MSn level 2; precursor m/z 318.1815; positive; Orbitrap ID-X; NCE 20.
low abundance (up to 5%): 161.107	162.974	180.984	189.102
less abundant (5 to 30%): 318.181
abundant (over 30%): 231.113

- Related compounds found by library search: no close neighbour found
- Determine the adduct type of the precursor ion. [M+H]+
- Possible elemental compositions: C17H23N3O3 (+0.9 ppm), C14H27ClF3NO (+2.8 ppm), C11H24N7O2P (+4.1 ppm); 14 CHNOPSFCl formulas within 5 ppm
- Elemental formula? C17H23N3O3
- Chemical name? 3,3-dimethyl-1-[3-(4-morpholinyl)-3-oxopropyl]-3,4-dihydro-2(1H)-quinoxalinone
- What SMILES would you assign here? c1cccc2c1N(CCC(=O)N1CCOCC1)C(=O)C(C)(C)N2
